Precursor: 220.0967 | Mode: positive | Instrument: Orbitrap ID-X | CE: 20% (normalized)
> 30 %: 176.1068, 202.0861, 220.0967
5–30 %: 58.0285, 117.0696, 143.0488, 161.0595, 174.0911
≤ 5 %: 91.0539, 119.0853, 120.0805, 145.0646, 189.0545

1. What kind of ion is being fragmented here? [M+H]+
2. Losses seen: H2O (water) to 202.0861; CO2 (carbon dioxide) to 176.1068; CH2O2 (formic acid (or H2O + CO)) to 174.0911
3. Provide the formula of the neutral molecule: C12H13NO3
4. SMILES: CN1C(=O)CC(C(=O)O)C1c1ccccc1
